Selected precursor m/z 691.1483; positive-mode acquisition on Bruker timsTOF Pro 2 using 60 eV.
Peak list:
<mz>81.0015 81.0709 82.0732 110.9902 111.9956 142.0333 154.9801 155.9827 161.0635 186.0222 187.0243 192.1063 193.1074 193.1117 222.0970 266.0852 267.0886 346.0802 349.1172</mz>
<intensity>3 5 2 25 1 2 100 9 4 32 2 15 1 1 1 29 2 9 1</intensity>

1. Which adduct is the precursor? [2M+H]+
2. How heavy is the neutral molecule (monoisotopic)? 345.0705
3. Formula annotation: C14H19NO5S2
4. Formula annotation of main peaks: 266.0852 C13H16NO3S+; 186.0222 C7H8NO3S+; 154.9801 C6H3O3S+
5. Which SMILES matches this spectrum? CN(C(=O)c1ccc(C(=O)O)s1)C1CCCCC1S(C)(=O)=O
